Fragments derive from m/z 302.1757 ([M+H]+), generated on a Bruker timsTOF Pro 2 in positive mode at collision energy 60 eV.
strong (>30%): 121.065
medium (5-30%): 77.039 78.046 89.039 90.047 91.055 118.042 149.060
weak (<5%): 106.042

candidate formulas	C9H25FN5O3P (+1.7 ppm), C18H23NO3 (+2.1 ppm), C8H24FN7O2S (-4.0 ppm), C16H20FN5 (-6.1 ppm); 17 CHNOPSFCl formulas within 10 ppm
formula	C18H23NO3
diagnostic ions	91.055 = benzyl/tropylium, 77.039 = phenyl
smiles	c1(CNC(=O)CC2CC3CCC2C3)ccc(C(=O)OC)cc1
